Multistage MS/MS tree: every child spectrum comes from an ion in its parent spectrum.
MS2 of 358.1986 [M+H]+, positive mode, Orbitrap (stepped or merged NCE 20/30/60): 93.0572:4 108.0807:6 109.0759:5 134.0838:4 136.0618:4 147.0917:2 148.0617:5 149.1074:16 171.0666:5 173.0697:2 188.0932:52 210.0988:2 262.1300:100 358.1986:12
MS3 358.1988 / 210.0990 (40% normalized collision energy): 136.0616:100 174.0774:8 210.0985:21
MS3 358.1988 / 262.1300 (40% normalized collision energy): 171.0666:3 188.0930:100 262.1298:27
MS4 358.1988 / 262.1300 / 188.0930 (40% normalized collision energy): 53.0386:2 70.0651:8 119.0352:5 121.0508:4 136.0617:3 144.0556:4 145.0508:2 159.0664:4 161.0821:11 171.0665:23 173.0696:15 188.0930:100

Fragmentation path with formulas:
C17H24N7O2+, minus C9H12N2 gives C8H12N5O2+
C17H24N7O2+, minus C5H8N2 gives C12H16N5O2+, minus C3H6O2 gives C9H10N5+
{"formula": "C17H23N7O2", "smiles": "Cc1n[nH]c(C)c1C1CCCN1c1ncnc2c1ncn2C(CO)CO"}
